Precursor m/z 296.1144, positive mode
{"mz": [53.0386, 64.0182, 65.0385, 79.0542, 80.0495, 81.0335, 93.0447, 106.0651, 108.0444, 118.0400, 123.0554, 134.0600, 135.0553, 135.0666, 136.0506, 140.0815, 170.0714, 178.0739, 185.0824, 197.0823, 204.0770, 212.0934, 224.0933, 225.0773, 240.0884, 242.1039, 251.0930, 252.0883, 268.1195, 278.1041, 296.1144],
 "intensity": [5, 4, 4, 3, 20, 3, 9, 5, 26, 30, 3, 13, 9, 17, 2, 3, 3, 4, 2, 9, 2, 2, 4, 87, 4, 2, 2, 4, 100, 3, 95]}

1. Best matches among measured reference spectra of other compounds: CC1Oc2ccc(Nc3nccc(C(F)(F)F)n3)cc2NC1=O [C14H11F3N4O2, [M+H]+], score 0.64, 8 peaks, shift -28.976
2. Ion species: [M+H]+
3. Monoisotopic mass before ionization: 295.1069
4. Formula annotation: C15H13N5O2
5. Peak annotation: 268.1195 C14H14N5O+, 225.0773 C12H9N4O+, 197.0823 C11H9N4+, 135.0666 C6H7N4+, 134.0600 C8H8NO+, 118.0400 C6H4N3+, 108.0444 C6H6NO+, 80.0495 C5H6N+
6. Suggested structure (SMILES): CC1Oc2ccc(Nc3ncnc4[nH]ccc34)cc2NC1=O
7. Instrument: Orbitrap ID-X, MSn scans merged into one pseudo-MS2
8. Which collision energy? merged NCE 20/40/45/60
